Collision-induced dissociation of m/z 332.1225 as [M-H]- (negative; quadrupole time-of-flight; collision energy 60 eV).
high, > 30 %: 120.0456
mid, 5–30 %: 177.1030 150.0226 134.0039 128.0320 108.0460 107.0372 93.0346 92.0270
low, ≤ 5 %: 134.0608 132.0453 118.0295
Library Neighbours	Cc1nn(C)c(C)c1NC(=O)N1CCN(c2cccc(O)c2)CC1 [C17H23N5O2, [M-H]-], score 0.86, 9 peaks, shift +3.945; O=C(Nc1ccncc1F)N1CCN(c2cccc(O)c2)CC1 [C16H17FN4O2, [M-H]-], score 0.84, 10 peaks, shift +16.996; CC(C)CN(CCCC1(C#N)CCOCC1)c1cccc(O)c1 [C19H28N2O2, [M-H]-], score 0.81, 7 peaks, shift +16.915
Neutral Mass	333.1289
Candidate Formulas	C8H19F3N7O2P (+2.3 ppm), C17H17F2N3O2 (+2.7 ppm), C11H20ClN7O3 (-5.5 ppm), C10H14F3N9O (+7.3 ppm); 53 CHNOPSFCl formulas within 10 ppm
Formula	C17H17F2N3O2
Fragments	177.1030 C10H13N2O-; 134.0608 C8H8NO-; 134.0039 C7HFNO-; 128.0320 C6H4F2N-; 120.0456 C7H6NO-; 108.0460 C6H6NO-; 107.0372 C6H5NO-; 93.0346 C6H5O-
Smiles	C(=O)(Nc1ccc(F)cc1F)N1CCN(c2cccc(O)c2)CC1
